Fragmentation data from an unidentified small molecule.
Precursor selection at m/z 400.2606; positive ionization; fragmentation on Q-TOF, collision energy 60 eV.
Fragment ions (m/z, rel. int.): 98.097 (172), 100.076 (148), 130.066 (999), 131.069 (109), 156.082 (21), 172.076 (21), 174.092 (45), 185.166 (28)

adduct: [M+H]+
fragments: 130.066 C9H8N+, 100.076 C5H10NO+, 98.097 C6H12N+
diagnostic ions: 100.076 = methylene-morpholinium
formula: C23H33N3O3
smiles: c1cccc2c1C(CCC(=O)N1CCCC(CN3CCOCC3)C1)CN2C(C)=O
name: 3-(1-acetyl-2,3-dihydro-1H-indol-3-yl)-1-{3-[(morpholin-4-yl)methyl]piperidin-1-yl}propan-1-one
